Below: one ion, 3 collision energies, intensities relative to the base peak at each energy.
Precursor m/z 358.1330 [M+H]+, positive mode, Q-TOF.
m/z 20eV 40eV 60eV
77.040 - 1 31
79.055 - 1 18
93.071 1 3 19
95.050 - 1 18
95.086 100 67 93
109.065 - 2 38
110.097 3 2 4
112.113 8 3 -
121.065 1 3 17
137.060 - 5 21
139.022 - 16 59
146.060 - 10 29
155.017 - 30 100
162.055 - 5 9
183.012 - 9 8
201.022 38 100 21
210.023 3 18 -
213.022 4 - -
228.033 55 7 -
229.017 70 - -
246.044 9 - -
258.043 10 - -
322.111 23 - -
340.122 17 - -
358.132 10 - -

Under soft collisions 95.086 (C7H11+) leads; under hard collisions 155.017 (C7H7O2S+) leads.
Question: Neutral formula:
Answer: C16H23NO6S
Question: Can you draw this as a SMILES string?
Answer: COc1ccc(S(=O)(=O)NCC2CCCCC2O)c(CC(=O)O)c1
